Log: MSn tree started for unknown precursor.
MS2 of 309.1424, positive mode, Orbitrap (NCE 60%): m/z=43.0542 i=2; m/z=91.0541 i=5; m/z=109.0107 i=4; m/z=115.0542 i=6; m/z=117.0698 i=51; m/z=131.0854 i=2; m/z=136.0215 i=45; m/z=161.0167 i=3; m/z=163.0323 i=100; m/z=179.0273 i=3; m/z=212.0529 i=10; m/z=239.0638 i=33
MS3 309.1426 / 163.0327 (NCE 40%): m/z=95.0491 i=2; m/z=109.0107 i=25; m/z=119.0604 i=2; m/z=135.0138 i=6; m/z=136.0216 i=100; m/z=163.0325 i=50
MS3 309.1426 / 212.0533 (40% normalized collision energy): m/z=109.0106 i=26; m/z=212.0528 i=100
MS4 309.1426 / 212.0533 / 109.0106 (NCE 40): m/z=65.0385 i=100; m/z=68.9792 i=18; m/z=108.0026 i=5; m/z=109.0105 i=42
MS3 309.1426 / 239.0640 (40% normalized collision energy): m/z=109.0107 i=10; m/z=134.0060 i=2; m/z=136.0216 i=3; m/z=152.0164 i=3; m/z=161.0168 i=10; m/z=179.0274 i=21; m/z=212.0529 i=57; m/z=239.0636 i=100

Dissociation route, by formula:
C19H21N2S+, minus C11H14 gives C8H7N2S+
C19H21N2S+, minus C6H11N gives C13H10NS+, minus C7H5N gives C6H5S+
C19H21N2S+, minus C5H10 gives C14H11N2S+
adduct: [M+H]+
formula: C19H20N2S
smiles: c1cccc(C2N=C3Sc4ccccc4N3CC2C(C)C)c1
